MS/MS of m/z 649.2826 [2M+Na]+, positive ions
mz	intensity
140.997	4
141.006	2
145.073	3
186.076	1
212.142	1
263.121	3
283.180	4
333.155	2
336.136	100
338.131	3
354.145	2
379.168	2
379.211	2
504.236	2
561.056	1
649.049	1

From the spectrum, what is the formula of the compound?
C14H23N3O3S
Precursor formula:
C28H46N6NaO6S2+
Total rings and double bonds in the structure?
5
Annotated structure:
CC(C)(C)CNC(=O)c1cnn(C2CCS(=O)(=O)C2)c1C
What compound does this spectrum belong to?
N-(2,2-dimethylpropyl)-1-(1,1-dioxo-1lambda6-thiolan-3-yl)-5-methyl-1H-pyrazole-4-carboxamide
MS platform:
Bruker timsTOF Pro 2
Which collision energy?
20/40/60 eV combined
CCS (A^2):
248.8
